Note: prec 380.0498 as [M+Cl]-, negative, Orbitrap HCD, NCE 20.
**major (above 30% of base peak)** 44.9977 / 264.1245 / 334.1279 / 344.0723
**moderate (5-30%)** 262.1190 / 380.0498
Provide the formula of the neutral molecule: C15H20ClNO4S. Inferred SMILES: Cc1ccc(Cl)c(OC(C)C(=O)NC2CCS(=O)(=O)CC2)c1.
